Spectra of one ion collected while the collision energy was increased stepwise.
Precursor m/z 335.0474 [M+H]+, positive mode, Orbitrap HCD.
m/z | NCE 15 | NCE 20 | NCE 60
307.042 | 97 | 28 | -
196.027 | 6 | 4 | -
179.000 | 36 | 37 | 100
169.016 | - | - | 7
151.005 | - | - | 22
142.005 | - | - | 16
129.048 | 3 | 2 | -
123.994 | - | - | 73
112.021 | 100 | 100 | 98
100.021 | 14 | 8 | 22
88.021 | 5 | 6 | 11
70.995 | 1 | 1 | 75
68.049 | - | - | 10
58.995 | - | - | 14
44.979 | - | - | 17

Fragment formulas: 123.994 C6H3ClN+; 112.021 C5H6NS+; 100.021 C4H6NS+
Which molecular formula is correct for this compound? C13H11ClN6OS
Annotation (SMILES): Cc1ncc(CNC(=O)c2ccc(-n3cnnn3)cc2Cl)s1
